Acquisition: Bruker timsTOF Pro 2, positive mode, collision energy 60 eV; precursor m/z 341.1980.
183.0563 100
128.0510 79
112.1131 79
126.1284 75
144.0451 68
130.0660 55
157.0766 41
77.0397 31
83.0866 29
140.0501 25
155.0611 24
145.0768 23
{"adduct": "[M+H]+", "formula": "C19H24N4O2", "diagnostic_ions": "77.0397 = phenyl", "smiles": "NC(=O)c1cn(CC(=O)N2CC(C)CC(C)C2)nc1-c1ccccc1"}
